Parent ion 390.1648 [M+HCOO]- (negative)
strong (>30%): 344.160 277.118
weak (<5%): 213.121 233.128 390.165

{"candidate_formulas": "C16H22F3N3O2 (+0.5 ppm), C14H19N9O2 (+1.2 ppm), C13H23F4N3O3 (-2.8 ppm), C14H30ClFNO3P (+8.7 ppm), C11H20F5N7 (-10.0 ppm); 46 CHNOPSFCl formulas within 10 ppm", "formula": "C16H22F3N3O2", "fragments": "344.160 C16H21F3N3O2-", "smiles": "FC(F)(F)CN1CCC(CCNC(=O)c2conc2C2CC2)CC1", "instrument": "Bruker timsTOF Pro 2", "collision_energy": "20 eV", "ccs": "193.3"}
